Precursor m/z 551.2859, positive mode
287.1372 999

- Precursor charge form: [2M+Na]+
- exact_mass_neutral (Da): 264.1474
- Top-ranked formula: C14H20N2O3
- Precursor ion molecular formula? C28H40N4NaO6+
- Which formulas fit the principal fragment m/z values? 287.1372 C14H20N2NaO3+
- MS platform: Bruker timsTOF Pro 2
- Energy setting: 20/40/60 eV combined
- Collision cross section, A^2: 232.2
